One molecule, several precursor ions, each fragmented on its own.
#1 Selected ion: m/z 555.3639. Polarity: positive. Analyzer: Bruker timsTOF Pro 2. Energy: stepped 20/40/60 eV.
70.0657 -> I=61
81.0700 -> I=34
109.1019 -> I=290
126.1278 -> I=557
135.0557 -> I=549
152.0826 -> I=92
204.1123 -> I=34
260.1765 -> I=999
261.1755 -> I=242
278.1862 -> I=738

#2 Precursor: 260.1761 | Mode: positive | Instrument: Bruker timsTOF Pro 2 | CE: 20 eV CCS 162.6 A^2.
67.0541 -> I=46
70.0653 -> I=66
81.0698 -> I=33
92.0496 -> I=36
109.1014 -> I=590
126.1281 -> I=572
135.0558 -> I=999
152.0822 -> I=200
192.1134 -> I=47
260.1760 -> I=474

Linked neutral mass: 277.1783 from 555.3639 as [2M+H]+, 277.1794 from 260.1761 as [M+H-H2O]+
1. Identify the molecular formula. C15H23N3O2
2. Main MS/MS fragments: from the [M+H-H2O]+ precursor, 152.0822 C7H10N3O+, 135.0558 C7H7N2O+, 126.1281 C8H16N+, 109.1014 C8H13+, 70.0653 C4H8N+
3. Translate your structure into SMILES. CC(C)C(O)C1(CNC(=O)NCc2cccnc2)CC1
4. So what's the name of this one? 3-{[1-(1-hydroxy-2-methylpropyl)cyclopropyl]methyl}-1-[(pyridin-3-yl)methyl]urea
